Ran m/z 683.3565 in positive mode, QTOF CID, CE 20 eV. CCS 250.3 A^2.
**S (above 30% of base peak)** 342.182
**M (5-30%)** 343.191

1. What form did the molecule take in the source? [2M+H]+
2. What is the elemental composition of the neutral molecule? C19H23N3O3
3. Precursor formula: C38H47N6O6+
